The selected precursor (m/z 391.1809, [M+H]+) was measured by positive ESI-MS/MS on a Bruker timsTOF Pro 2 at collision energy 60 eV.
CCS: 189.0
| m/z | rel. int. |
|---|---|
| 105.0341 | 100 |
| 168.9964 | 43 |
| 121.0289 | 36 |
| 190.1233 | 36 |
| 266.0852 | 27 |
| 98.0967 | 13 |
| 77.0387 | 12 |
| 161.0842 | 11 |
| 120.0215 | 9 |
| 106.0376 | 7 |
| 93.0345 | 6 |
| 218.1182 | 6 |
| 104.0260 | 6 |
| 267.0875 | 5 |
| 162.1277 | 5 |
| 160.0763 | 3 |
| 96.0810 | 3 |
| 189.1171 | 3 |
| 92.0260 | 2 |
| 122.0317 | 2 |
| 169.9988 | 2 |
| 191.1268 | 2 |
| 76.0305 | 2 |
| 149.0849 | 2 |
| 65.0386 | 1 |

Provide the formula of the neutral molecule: C19H26N4O3S. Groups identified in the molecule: amide; sulfonamide; benzene ring; imidazole. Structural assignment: O=C(NCCCn1ccnc1)c1cccc(S(=O)(=O)N2CCCCCC2)c1.
